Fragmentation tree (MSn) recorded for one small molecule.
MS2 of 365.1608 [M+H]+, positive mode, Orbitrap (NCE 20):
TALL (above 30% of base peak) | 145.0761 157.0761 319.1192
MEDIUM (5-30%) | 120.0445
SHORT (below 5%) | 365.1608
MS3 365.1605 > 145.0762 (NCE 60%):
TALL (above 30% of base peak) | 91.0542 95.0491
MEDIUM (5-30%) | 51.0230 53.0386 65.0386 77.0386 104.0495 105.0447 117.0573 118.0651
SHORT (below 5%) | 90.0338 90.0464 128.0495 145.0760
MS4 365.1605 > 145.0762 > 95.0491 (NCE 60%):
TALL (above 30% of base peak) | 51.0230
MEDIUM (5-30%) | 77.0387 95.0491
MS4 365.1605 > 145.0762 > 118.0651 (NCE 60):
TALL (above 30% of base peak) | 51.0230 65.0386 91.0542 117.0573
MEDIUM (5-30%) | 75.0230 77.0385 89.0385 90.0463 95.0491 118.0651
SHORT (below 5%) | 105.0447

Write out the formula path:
C20H21N4O3+ -(C11H12N2O3)-> C9H9N2+ -(CHN)-> C8H8N+
Anyone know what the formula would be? C20H20N4O3
Structure, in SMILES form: CCOC(=O)c1ccc(NC(=O)NCc2ccc(-n3cccn3)cc2)cc1
